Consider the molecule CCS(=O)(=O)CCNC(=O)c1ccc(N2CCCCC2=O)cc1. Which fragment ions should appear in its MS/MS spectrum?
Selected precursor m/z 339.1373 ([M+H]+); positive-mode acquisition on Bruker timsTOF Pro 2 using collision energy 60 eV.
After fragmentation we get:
│ mass/charge │ I(rel) │ annotation │
│ 121.0291 │ 999 │  │
│ 93.0336 │ 347 │  │
│ 82.0653 │ 319 │ C5H8N+ │
│ 202.0866 │ 233 │ C12H12NO2+ │
│ 189.1154 │ 185 │ C12H15NO+ │
│ 175.0991 │ 151 │ C11H13NO+ │
│ 174.0930 │ 135 │ C11H12NO+ │
│ 118.0657 │ 129 │ C8H8N+ │
